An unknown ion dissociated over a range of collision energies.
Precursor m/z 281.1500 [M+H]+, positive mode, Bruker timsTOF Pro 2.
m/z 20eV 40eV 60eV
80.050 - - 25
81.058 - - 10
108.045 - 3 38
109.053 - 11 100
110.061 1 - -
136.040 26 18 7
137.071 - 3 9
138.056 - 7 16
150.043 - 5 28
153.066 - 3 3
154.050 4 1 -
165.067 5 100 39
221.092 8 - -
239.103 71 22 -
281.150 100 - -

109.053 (C6H7NO+) becomes the base peak at high energy, while 281.150 (C14H21N2O4+) holds that role at low energy.
1. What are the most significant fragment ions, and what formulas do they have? 239.103 C11H15N2O4+; 165.067 C8H9N2O2+; 150.043 C7H6N2O2+; 138.056 C7H8NO2+; 136.040 C7H6NO2+; 109.053 C6H7NO+; 108.045 C6H6NO+; 80.050 C5H6N+
2. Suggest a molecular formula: C14H20N2O4
3. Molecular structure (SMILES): CC(C)OC(=O)C(C)CNC(=O)c1ccc(=O)n(C)c1
4. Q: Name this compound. propan-2-yl 2-methyl-3-[(1-methyl-6-oxo-1,6-dihydropyridin-3-yl)formamido]propanoate
